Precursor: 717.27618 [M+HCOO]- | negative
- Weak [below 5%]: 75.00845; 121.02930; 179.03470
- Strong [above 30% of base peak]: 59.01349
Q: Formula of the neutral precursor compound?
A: C35H44O13
Q: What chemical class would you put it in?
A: Prenol lipids / Diterpenoids
Q: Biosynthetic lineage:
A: Terpenoids; Diterpenoids
Q: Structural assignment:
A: CC(=O)OC1C2(O)CC(C)C(OC(=O)c3ccccc3)C2C(OC(=O)CO)C2(OC(C)=O)CC3C(=O)C(C)(C)CC3C1(C)C2OC(C)=O
Q: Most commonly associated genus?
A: Euphorbia
Q: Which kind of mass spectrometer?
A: Orbitrap ID-X
Q: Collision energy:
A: NCE 15
